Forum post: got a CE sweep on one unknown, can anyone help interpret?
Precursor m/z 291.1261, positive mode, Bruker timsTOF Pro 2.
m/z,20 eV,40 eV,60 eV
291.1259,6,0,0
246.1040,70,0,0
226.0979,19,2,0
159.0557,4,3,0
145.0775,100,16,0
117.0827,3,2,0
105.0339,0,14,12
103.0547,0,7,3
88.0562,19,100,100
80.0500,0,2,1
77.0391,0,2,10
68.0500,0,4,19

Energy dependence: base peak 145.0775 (C6H10FN2O+) at low CE -> 88.0562 (C4H7FN+) at high CE.
Adduct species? [M+H]+. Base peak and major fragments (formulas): 246.1040 C13H13FN3O+, 226.0979 C13H12N3O+, 145.0775 C6H10FN2O+, 88.0562 C4H7FN+, 77.0391 C6H5+, 68.0500 C4H6N+. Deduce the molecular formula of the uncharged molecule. C14H15FN4O2. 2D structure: C(c1nnc(-c2ccccc2)o1)N1CC(F)CC1C(N)=O.
